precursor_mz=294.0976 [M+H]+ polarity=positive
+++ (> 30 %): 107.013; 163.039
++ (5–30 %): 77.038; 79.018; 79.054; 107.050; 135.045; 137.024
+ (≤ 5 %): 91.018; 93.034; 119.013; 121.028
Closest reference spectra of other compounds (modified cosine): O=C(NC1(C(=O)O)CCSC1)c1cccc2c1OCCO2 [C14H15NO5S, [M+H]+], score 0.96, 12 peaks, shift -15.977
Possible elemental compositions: C14H15NO6 (+1.3 ppm), C11H16FNO7 (-2.6 ppm), C6H18F2N5O2PS (+5.6 ppm), C15H16FNO2S (+6.0 ppm), C10H17ClFN5S (+8.9 ppm); 33 CHNOPSFCl formulas within 10 ppm
Formula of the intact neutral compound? C14H15NO6
What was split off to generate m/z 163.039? C5H9NO3
Structurally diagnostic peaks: 77.038 = phenyl
Candidate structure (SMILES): O=C(O)C1CN(C(=O)c2cccc3c2OCCO3)CCO1
Instrument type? Bruker timsTOF Pro 2
Collision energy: 60 eV
CCS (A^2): 160.3
